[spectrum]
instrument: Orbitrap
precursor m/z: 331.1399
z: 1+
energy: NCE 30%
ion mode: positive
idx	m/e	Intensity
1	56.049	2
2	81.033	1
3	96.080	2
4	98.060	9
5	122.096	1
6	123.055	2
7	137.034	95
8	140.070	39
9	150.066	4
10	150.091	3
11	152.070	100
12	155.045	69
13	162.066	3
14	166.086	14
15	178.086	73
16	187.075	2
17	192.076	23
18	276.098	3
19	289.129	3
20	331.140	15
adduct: [M+H]+
neutral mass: 330.1328
precursor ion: C16H19N4O4+
fragments: 192.076 C9H10N3O2+, 178.086 C10H12NO2+, 166.086 C9H12NO2+, 152.070 C8H10NO2+, 150.066 C7H8N3O+, 140.070 C7H10NO2+, 137.034 C6H5N2O2+, 98.060 C5H8NO+
formula: C16H18N4O4
rdbe: 10
groups: amide, pyridine
smiles: Cc1cc(OC2CN(C(=O)c3ccc(=O)n(C)n3)C2)cc(=O)n1C
name: 6-(3-((1,6-dimethyl-2-oxo-1,2-dihydropyridin-4-yl)oxy)azetidine-1-carbonyl)-2-methylpyridazin-3(2H)-one
